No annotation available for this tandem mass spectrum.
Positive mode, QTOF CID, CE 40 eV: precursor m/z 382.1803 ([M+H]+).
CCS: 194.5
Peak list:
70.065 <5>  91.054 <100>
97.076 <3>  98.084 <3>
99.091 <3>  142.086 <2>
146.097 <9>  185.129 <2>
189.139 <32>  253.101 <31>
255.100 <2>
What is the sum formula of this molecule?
C18H27N3O4S
Predicted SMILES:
O=C(CCN1CCN(S(=O)(=O)Cc2ccccc2)CC1)N1CCOCC1
